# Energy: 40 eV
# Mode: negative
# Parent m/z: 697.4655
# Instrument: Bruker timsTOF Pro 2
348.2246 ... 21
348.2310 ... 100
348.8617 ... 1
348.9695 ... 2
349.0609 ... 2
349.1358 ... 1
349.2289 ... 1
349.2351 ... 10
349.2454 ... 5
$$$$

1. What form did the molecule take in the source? [2M-H]-
2. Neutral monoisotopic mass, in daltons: 349.2365
3. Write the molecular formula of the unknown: C19H31N3O3
4. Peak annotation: 348.2310 C19H30N3O3-
